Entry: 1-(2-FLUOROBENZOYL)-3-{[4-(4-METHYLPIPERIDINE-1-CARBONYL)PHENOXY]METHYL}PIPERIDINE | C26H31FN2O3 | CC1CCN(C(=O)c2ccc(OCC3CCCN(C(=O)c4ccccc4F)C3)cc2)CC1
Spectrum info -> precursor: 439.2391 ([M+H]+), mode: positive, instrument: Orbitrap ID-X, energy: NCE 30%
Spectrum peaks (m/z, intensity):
(220.1130, 1.000)[C13H15FNO+] (340.1331, 0.074) (358.1453, 0.202)[C23H20NO3+] (439.2404, 0.078)[C26H32FN2O3+]
